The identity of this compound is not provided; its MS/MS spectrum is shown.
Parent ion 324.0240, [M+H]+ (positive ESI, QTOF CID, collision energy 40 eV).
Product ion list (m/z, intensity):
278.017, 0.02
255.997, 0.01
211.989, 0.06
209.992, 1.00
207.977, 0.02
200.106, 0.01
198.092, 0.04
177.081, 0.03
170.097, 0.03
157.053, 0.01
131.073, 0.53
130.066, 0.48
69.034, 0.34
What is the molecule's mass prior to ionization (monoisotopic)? 323.0157. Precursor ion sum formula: C14H15BrNO3+. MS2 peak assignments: 209.992 C9H9BrN+, 198.092 C13H12NO+, 170.097 C12H12N+, 131.073 C9H9N+, 130.066 C9H8N+, 69.034 C4H5O+. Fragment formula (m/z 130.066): C9H8N+. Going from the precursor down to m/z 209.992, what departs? C5H6O3. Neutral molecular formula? C14H14BrNO3. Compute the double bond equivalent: 8. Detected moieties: carboxylic acid, amide, benzene ring, aryl bromide. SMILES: O=C(O)C1CCN(C(=O)C2CC2)c2ccc(Br)cc21.
